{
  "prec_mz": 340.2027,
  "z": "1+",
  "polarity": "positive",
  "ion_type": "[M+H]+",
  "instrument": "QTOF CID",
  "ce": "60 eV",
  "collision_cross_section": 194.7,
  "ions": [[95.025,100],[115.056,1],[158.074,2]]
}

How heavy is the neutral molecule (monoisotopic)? 339.1947. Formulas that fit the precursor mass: C12H27ClFN7O (+1.4 ppm), C20H25N3O2 (+2.2 ppm), C18H30NO3P (-2.7 ppm), C17H29ClF3N (+4.0 ppm), C14H27F2N3O4 (-4.5 ppm); 29 CHNOPSFCl formulas within 10 ppm. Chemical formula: C20H25N3O2. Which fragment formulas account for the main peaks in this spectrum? 95.025 C4H3N2O+. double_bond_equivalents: 10. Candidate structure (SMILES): COc1ccc(C2=CCN(C(=O)c3cnn(C(C)(C)C)c3)CC2)cc1.
